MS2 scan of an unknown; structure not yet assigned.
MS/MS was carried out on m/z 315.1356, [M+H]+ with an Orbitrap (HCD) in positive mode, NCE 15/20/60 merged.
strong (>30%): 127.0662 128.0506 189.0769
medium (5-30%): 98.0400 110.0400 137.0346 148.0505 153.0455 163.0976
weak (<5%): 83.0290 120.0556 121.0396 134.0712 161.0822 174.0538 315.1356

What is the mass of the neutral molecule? 314.1291
Suggest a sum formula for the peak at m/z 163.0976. C8H11N4+
Formula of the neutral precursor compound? C15H15FN6O
Does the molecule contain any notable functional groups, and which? urea, pyridine, pyrazole, aryl fluoride
Output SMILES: n1c(C)c2cc(NC(=O)NCc3ncccc3F)cnc2n1C
